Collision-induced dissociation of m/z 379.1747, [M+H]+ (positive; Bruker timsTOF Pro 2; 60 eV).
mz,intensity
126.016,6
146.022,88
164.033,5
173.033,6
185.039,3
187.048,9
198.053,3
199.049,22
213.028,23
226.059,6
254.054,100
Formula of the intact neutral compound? C19H21F3N4O. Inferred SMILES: Cc1c(C(=O)N2CC3(CCC3)CC2C)cnn1-c1ccc(C(F)(F)F)cn1. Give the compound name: 7-methyl-6-{5-methyl-1-[5-(trifluoromethyl)pyridin-2-yl]-1H-pyrazole-4-carbonyl}-6-azaspiro[3.4]octane.
